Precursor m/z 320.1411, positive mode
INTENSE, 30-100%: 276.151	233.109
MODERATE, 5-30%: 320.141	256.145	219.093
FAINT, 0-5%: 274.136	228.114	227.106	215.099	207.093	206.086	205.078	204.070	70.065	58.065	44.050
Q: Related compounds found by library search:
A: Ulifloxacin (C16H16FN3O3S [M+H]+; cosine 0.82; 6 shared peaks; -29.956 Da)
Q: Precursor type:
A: [M+H]+
Q: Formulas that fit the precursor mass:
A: C9H18FN9OS (-0.3 ppm), C10H24Cl2FN5O (-1.2 ppm), C13H19F2N3O4 (-1.7 ppm), C16H18FN3O3 (+1.9 ppm); 20 CHNOPSFCl formulas within 5 ppm
Q: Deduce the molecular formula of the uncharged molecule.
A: C16H18FN3O3
Q: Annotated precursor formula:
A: C16H19FN3O3+
Q: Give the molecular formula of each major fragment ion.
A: 276.151 C15H19FN3O+; 256.145 C15H18N3O+; 233.109 C13H14FN2O+
Q: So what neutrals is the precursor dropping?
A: CO2 (carbon dioxide) to 276.151
Q: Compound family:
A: Quinolines and derivatives / Quinoline carboxylic acids
Q: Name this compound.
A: norfloxacin
Q: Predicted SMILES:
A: CCn1cc(C(=O)O)c(=O)c2cc(F)c(N3CCNCC3)cc21
Q: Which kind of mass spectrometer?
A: Orbitrap ID-X
Q: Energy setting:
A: 30% (normalized)
